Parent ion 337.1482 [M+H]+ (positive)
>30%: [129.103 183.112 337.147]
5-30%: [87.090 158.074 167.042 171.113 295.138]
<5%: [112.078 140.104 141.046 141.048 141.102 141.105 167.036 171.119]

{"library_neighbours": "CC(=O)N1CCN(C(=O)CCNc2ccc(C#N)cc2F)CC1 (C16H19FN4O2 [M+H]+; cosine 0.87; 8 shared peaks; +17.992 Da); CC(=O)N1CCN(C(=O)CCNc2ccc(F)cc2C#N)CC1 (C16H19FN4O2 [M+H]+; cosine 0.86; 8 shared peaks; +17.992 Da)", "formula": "C16H18F2N4O2", "name": "4-{[3-(4-acetylpiperazin-1-yl)-3-oxopropyl]amino}-3,5-difluorobenzonitrile", "smiles": "CC(=O)N1CCN(C(=O)CCNc2c(F)cc(C#N)cc2F)CC1", "instrument": "Bruker timsTOF Pro 2", "collision_energy": "20 eV", "ccs": "172.6"}
